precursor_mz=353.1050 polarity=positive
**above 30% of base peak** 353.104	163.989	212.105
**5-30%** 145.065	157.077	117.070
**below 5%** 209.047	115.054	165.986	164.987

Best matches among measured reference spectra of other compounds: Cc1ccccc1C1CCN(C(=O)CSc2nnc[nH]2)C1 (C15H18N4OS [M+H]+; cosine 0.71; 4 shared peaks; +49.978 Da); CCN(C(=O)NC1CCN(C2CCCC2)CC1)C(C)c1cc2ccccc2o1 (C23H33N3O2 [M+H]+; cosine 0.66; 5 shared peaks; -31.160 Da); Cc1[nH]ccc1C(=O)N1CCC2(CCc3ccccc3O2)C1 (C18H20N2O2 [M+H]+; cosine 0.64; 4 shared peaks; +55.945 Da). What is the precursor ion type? [M+Na]+. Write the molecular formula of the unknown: C16H18N4O2S. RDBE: 10. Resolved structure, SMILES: c12ccccc1cc(C(C)N(CC)C(=O)Nc1nnc(C)s1)o2. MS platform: Bruker timsTOF Pro 2. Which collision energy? 20/40/60 eV combined. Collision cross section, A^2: 185.4.
